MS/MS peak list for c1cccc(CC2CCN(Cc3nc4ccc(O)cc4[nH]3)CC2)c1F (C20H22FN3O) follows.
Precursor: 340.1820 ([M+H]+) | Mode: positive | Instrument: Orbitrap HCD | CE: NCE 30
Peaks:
m/z       Rel. Int.
===================
340.182   4
206.134   100
194.134   64
147.055   48
